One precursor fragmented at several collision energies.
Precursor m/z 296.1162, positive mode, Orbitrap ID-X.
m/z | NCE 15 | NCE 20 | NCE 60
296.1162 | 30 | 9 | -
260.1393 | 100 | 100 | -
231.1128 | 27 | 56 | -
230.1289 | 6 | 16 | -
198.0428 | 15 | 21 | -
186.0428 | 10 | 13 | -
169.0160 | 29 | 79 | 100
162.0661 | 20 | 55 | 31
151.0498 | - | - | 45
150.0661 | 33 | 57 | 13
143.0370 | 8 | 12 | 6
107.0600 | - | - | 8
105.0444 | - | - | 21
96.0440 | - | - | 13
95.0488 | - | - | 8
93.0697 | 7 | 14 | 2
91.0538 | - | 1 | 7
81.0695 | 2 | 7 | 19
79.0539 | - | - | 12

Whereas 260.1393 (C14H18N3O2+) is the most intense fragment under gentle conditions, 169.0160 (C7H6ClN2O+) prevails under harsh ones.
adduct: [M+H]+
fragments: 260.1393 C14H18N3O2+, 231.1128 C13H15N2O2+, 230.1289 C13H16N3O+, 198.0428 C8H9ClN3O+, 186.0428 C7H9ClN3O+, 169.0160 C7H6ClN2O+, 162.0661 C8H8N3O+, 150.0661 C7H8N3O+
formula: C14H18ClN3O2
smiles: Cc1c(Cl)cncc1NC(=O)N1CCC12CCOCC2
